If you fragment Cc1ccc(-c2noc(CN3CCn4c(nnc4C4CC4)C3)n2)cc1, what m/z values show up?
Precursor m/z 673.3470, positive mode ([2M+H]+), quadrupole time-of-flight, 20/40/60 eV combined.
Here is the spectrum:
STRONG	337.177
MEDIUM	149.107; 177.114
